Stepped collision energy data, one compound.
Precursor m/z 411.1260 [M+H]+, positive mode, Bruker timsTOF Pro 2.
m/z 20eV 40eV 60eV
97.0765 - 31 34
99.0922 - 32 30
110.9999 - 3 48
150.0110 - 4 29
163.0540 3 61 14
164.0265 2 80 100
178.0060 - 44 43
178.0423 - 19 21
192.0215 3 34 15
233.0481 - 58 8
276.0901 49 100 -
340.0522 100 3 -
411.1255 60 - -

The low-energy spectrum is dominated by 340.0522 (C14H15ClN3O3S+), the high-energy spectrum by 164.0265 (C9H7ClN+).
Major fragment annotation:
340.0522 C14H15ClN3O3S+; 276.0901 C14H15ClN3O+; 233.0481 C12H10ClN2O+; 192.0215 C10H7ClNO+; 178.0060 C9H5ClNO+; 164.0265 C9H7ClN+; 150.0110 C8H5ClN+; 110.9999 C6H4Cl+
Neutral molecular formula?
C18H23ClN4O3S
Annotation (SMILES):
O=S(=O)(N1CCCC1)N1CCN(Cc2cc(-c3ccc(Cl)cc3)no2)CC1
